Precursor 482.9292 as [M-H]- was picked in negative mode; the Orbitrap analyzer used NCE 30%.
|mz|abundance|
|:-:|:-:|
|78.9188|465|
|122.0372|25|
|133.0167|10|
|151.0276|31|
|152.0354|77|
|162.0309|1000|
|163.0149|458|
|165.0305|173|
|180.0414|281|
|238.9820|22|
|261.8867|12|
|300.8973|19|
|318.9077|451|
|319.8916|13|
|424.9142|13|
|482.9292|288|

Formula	C16H14Br2N4O4
Smiles	Cc1c(Br)cc(NCC(=O)NN=Cc2cc([N+](=O)[O-])ccc2O)cc1Br
Name	L67
